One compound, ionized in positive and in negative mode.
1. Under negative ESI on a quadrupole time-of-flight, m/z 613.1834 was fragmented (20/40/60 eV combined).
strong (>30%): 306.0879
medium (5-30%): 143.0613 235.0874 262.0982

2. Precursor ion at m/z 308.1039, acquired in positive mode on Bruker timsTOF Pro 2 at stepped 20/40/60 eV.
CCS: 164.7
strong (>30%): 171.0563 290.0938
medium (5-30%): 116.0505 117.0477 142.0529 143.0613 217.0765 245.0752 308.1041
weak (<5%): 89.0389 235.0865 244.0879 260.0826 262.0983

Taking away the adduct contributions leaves 307.0953 from 613.1834 as [2M-H]-, 307.0966 from 308.1039 as [M+H]+.
1. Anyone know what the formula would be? C17H13N3O3
2. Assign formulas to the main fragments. from the [2M-H]- precursor, 306.0879 C17H12N3O3-, 262.0982 C16H12N3O-, 143.0613 C9H7N2-
3. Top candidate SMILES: C(=O)(Nc1cccc(C(=O)O)c1)c1cccc(-n2cccn2)c1
